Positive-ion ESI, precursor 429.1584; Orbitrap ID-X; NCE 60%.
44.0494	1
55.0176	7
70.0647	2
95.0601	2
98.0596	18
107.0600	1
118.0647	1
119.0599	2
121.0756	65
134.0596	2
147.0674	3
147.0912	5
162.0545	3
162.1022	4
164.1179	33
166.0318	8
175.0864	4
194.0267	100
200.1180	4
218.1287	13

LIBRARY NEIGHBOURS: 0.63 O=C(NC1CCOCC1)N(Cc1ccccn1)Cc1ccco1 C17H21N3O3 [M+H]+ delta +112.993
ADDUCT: [M+H]+
NEUTRAL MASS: 428.1518
CANDIDATE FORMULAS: C16H30ClF4O4P (+1.1 ppm), C21H24N4O4S (-1.6 ppm), C17H26ClN6O3P (+4.4 ppm), C16H19F3N8O3 (-4.9 ppm); 103 CHNOPSFCl formulas within 5 ppm
FORMULA: C21H24N4O4S
SMILES: C1CN(C(=O)CCS(=O)(=O)c2ccc3c(c2)CC(=O)N3C)CCN1c1ccccn1
NAME: 1-METHYL-5-{3-OXO-3-[4-(PYRIDIN-2-YL)PIPERAZIN-1-YL]PROPANESULFONYL}-2,3-DIHYDRO-1H-INDOL-2-ONE
